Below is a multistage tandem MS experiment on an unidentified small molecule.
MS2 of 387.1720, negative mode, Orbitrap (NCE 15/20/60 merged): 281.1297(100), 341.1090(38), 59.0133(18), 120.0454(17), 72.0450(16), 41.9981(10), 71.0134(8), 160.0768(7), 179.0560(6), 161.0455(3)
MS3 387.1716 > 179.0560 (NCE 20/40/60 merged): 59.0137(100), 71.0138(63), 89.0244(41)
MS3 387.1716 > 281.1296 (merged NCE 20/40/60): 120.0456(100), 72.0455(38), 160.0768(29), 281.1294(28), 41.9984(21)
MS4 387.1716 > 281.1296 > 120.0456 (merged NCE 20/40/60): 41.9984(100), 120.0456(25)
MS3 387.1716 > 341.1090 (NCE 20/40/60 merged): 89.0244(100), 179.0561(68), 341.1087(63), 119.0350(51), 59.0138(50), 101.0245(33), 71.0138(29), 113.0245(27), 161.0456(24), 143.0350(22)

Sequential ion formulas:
C24H23N2O3- -(C7H6O)-> C17H17N2O2- -(C10H11NO)-> C7H6NO-
- Ion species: [M-H]-
- Molecular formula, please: C24H24N2O3
- Candidate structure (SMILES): CN(Cc1ccc(O)cc1)C(=O)CC(NC(=O)c1ccccc1)c1ccccc1
